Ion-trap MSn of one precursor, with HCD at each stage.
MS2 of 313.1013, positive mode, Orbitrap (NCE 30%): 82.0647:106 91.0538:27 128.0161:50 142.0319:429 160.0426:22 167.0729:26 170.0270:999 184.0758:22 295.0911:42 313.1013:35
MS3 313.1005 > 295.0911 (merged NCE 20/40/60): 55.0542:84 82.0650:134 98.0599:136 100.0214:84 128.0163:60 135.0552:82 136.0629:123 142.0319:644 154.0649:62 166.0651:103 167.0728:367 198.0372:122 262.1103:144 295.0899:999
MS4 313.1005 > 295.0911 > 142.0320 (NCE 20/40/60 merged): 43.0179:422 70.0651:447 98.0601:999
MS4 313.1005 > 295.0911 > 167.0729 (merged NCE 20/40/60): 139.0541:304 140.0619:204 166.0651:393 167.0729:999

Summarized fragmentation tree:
C17H17N2O2S+ -(H2O)-> C17H15N2OS+ -(C11H7N)-> C6H8NOS+
C17H17N2O2S+ -(H2O)-> C17H15N2OS+ -(C5H6NOS)-> C12H9N+
- Ion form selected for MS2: [M+H]+
- Formula: C17H16N2O2S
- Putative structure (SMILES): c1ccc2cccc(NC(=O)CSc3nc(C)c(C)o3)c2c1
